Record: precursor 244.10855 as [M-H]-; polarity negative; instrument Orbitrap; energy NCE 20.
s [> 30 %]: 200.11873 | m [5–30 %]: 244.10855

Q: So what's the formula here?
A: C13H15N3O2
Q: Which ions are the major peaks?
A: 200.11873 C12H14N3-
Q: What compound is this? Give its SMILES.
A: Cc1cc(C(=O)O)c2cnn(C3CCCC3)c2n1
